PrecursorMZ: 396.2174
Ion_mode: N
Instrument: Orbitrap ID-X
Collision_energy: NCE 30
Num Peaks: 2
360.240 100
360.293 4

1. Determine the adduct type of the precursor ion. [M+Cl]-
2. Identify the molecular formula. C19H31N5O2
3. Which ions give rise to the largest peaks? 360.240 C19H30N5O2-
4. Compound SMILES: CN1CCC(N2CCC(CCNC(=O)c3ccc(C(N)=O)[nH]3)CC2)CC1
